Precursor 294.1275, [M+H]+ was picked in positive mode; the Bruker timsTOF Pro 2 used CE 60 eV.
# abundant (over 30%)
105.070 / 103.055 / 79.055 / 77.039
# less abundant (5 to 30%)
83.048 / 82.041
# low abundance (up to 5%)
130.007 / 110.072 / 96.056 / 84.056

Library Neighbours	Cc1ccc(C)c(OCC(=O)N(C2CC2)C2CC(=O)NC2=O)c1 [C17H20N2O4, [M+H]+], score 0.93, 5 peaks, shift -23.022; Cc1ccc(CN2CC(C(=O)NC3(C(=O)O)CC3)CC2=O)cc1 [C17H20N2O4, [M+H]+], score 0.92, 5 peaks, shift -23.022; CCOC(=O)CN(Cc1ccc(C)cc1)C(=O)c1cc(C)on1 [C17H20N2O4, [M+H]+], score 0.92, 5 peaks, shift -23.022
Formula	C14H19N3O2S
Rdbe	7
Groups	sulfonamide; benzene ring; pyrazole
Smiles	CC(C)n1nccc1NS(=O)(=O)CCc1ccccc1
Name	2-phenyl-N-[1-(propan-2-yl)-1H-pyrazol-5-yl]ethane-1-sulfonamide
